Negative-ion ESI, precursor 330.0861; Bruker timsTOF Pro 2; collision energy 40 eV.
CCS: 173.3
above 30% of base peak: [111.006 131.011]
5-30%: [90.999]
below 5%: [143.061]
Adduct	[M-H]-
Neutral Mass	331.0932
Formula	C17H12F3N3O
Fragments	143.061 C9H7N2-; 131.011 C6H2F3-; 111.006 C6HF2-; 90.999 C6F-
Rdbe	12
Smiles	Fc1cc(F)cc(F)c1C(=O)NCc1ccccc1-n1ccnc1
